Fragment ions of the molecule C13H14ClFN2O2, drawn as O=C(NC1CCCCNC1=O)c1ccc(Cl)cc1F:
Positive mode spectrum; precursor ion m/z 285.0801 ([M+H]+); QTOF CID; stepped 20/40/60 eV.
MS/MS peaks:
strong (>30%): 84.0815 128.9907 156.9866 267.0706 285.0810
medium (5-30%): 108.9845 112.0763 156.0017
